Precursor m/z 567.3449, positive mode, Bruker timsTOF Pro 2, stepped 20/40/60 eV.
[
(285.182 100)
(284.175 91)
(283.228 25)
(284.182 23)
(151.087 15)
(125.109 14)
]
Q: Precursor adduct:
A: [2M+H]+
Q: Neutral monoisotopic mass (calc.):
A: 283.1685
Q: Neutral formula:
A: C17H21N3O
Q: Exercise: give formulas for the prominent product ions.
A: 284.175 C17H22N3O+; 151.087 C8H11N2O+
Q: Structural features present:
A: amide, benzene ring, pyrazole
Q: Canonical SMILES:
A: C(C(C)C)n1cc(C(=O)Nc2ccc3c(c2)CCC3)cn1
Q: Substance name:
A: N-(2,3-dihydro-1H-inden-5-yl)-1-(2-methylpropyl)-1H-pyrazole-4-carboxamide
